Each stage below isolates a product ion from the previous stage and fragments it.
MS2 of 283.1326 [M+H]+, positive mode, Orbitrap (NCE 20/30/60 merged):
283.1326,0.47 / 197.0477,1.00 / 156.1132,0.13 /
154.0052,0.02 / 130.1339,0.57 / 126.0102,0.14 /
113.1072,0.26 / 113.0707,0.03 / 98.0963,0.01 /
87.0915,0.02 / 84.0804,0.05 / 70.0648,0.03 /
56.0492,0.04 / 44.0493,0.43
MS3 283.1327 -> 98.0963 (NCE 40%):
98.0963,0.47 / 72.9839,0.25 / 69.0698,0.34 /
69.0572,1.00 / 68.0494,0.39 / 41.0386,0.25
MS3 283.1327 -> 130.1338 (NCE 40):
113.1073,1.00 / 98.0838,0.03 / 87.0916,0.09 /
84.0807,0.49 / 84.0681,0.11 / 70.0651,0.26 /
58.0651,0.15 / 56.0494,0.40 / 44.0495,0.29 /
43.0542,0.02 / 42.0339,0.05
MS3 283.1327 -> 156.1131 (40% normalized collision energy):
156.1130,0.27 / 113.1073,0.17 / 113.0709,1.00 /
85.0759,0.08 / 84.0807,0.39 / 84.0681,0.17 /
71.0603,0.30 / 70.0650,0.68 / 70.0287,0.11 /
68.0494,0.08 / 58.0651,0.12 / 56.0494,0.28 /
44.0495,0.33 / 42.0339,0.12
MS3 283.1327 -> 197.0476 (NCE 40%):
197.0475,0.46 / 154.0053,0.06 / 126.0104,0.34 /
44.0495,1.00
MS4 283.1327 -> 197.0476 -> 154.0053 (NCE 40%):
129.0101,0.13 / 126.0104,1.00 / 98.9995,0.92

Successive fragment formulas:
C13H20ClN4O+ -(C7H8ClN3O)-> C6H12N+
C13H20ClN4O+ -(C7H4ClNO)-> C6H16N3+
C13H20ClN4O+ -(C6H6ClN)-> C7H14N3O+
C13H20ClN4O+ -(C4H10N2)-> C9H10ClN2O+ -(C2H5N)-> C7H5ClNO+
FORMULA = C13H19ClN4O
SMILES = O=C(NCCN1CCNCC1)Nc1ccc(Cl)cc1
